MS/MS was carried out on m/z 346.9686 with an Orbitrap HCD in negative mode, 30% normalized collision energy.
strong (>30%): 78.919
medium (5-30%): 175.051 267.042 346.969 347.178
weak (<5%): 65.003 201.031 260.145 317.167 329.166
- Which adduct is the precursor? [M-H]-
- Uncharged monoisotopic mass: 347.9746
- Formula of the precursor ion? C14H8BrN2O4-
- Which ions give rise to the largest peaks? 267.042 C14H7N2O4-; 175.051 C9H7N2O2-; 78.919 Br-
- Ion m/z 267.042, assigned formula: C14H7N2O4-
- Precursor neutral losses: BrH (hydrogen bromide) to 267.042
- Which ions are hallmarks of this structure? 78.919 = bromide
- Anyone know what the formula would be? C14H9BrN2O4
- How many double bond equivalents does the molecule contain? 11
- Functional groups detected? amide; imide; benzene ring; furan; aryl bromide
- Candidate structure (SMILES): CN1C(=O)c2ccc(NC(=O)c3ccc(Br)o3)cc2C1=O
